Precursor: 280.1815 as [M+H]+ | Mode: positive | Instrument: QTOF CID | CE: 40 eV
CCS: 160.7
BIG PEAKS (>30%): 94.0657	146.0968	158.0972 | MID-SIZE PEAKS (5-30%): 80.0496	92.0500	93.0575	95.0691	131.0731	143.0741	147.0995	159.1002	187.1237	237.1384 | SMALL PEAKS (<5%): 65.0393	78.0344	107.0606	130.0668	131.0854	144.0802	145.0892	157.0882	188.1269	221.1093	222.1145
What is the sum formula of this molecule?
C18H21N3
Substructures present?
tertiary amine; benzene ring; pyridine; indole
Proposed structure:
Cc1ccc2[nH]c(CN(C)Cc3cccnc3)cc2c1C
